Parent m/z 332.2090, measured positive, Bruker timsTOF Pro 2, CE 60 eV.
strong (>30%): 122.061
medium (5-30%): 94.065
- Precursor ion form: [M+H]+
- Formulas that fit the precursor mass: C9H27ClFN9O (+1.8 ppm), C15H30N3O3P (-2.3 ppm), C17H25N5O2 (+2.7 ppm), C16H29NO6 (+6.8 ppm), C22H25N3 (-9.4 ppm); 16 CHNOPSFCl formulas within 10 ppm
- Give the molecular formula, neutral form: C17H25N5O2
- Give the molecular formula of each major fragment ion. 122.061 C7H8NO+, 94.065 C6H8N+
- SMILES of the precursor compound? Cc1c(C(=O)NC2CCCCC2Cc2n[nH]c(=O)n2C)ccn1C
